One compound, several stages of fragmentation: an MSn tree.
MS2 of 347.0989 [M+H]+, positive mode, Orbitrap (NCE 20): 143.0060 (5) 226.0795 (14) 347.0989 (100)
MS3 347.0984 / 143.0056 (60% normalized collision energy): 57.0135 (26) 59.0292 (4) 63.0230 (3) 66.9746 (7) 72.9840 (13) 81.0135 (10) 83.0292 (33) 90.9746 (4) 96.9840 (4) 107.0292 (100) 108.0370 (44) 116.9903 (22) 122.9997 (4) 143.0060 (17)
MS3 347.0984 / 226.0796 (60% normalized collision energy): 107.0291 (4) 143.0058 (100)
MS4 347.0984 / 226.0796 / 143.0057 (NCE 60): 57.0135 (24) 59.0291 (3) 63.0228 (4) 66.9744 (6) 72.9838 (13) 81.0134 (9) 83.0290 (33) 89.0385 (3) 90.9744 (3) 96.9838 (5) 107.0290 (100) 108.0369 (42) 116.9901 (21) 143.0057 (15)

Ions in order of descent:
C15H21ClFN2O2S+, minus C8H16N2O2S gives C7H5ClF+
C15H21ClFN2O2S+, minus C3H7NO2S gives C12H14ClFN+, minus C5H9N gives C7H5ClF+
Q: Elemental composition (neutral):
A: C15H20ClFN2O2S
Q: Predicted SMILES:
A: C1C(NS(=O)(=O)C2CC2)CCCN1Cc1c(F)cccc1Cl
